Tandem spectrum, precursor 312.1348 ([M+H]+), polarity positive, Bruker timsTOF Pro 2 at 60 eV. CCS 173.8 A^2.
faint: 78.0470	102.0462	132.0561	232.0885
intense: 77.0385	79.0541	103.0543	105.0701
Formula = C17H17N3O3
Fragments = 105.0701 C8H9+; 79.0541 C6H7+; 77.0385 C6H5+
Smiles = COCc1cccc(CNc2ccc3[nH]nc(C(=O)O)c3c2)c1
